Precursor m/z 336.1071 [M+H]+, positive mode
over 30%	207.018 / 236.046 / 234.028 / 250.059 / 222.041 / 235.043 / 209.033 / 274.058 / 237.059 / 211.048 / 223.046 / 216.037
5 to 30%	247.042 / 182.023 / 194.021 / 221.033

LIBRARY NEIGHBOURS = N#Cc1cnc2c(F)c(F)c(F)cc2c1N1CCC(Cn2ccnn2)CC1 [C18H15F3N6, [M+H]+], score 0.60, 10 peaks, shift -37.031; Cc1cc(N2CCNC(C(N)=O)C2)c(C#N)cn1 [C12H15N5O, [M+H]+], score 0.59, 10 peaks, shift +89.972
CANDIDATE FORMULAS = C9H20ClF2N5O2S (+1.2 ppm), C15H12F3N5O (+1.3 ppm), C8H19ClFN5O6 (-2.9 ppm), C20H17NO2S (+5.4 ppm); 73 CHNOPSFCl formulas within 10 ppm
FORMULA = C15H12F3N5O
SMILES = N#Cc1cnc2c(F)c(F)c(F)cc2c1N1CCNC(C(N)=O)C1
INSTRUMENT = Bruker timsTOF Pro 2
COLLISION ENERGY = 60 eV
CCS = 174.9
